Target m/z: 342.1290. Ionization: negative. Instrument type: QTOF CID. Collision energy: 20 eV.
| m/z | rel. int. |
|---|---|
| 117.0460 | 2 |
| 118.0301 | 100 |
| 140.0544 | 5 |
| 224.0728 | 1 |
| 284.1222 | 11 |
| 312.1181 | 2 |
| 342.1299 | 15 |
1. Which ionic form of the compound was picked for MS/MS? [M-H]-
2. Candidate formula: C18H21N3O2S
3. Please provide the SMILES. CC(NC(=O)COc1ccc(C#N)cc1)c1nc(C(C)(C)C)cs1
4. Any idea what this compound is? N-[1-(4-tert-butyl-1,3-thiazol-2-yl)ethyl]-2-(4-cyanophenoxy)acetamide
